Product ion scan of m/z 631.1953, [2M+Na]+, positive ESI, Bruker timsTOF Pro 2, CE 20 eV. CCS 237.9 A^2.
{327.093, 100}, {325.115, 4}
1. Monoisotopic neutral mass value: 304.1035
2. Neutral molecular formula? C13H15F3N2O3
